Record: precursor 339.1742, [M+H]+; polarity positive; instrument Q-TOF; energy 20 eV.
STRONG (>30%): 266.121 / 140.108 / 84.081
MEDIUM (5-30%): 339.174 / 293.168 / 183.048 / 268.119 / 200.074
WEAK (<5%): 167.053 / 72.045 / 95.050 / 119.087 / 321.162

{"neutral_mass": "338.1664", "precursor_ion": "C17H27N2O3S+", "fragments": "293.168 C16H25N2OS+; 266.121 C14H20NO2S+; 200.074 C9H14NO2S+; 183.048 C9H11O2S+; 167.053 C9H11OS+; 140.108 C8H14NO+; 84.081 C5H10N+; 72.045 C3H6NO+", "formula": "C17H26N2O3S", "rdbe": "6", "groups": "amide; sulfonamide; benzene ring", "smiles": "CCNC(=O)C1(NS(=O)(=O)c2ccc(C(C)C)cc2)CCCC1"}
